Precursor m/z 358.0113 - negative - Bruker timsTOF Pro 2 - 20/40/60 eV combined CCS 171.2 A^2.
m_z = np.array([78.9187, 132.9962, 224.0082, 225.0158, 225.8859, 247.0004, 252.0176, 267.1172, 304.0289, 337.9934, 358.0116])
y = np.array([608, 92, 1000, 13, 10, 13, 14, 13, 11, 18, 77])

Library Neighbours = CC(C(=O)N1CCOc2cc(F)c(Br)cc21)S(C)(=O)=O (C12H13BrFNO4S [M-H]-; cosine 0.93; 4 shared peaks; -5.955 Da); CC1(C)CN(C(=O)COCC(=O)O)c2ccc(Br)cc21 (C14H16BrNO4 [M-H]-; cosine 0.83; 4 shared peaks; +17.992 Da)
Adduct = [M-H]-
Formula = C14H18BrNO3S
Diagnostic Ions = 78.9187 = bromide
Smiles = Cc1c(Br)ccc2c1N(C(=O)C(C)S(C)(=O)=O)CCC2
Name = 1-(7-bromo-8-methyl-1,2,3,4-tetrahydroquinolin-1-yl)-2-methanesulfonylpropan-1-one
